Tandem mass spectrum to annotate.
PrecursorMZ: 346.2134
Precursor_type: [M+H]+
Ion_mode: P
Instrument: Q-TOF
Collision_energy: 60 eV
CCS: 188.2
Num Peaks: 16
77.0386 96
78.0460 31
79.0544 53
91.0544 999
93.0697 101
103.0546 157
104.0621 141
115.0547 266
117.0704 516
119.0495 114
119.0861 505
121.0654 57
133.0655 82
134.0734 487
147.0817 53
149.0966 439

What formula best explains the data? C19H27N3O3
Proposed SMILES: CCc1cc(OC)ccc1CN1CC(N2CC(C(=O)NC)CC2=O)C1
